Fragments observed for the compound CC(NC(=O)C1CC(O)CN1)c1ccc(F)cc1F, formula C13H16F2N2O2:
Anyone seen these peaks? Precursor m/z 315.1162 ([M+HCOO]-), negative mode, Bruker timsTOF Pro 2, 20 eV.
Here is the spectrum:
peak_mz	Relative
139.058	0.03
163.044	0.07
164.051	0.53
222.092	0.14
231.095	0.03
249.104	0.72
269.111	1.00
